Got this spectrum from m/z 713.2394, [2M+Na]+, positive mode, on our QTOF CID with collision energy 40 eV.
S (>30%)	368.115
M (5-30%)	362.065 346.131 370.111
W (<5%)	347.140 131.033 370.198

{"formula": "C18H20ClN3O2"}
